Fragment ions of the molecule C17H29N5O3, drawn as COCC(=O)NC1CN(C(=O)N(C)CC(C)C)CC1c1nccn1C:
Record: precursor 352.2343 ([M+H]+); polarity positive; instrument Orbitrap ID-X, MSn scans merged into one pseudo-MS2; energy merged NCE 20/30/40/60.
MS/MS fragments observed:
68.0494	12	C4H6N+
83.0603	18	C4H7N2+
120.0682	13	C7H8N2+
121.0760	94	C7H9N2+
133.0760	20	C8H9N2+
150.1025	10	C8H12N3+
162.1025	44	C9H12N3+
164.0819	86	C8H10N3O+
176.0820	13	C9H10N3O+
205.1085	22	C10H13N4O+
265.1296	100	C12H17N4O3+
352.2340	16	C17H30N5O3+
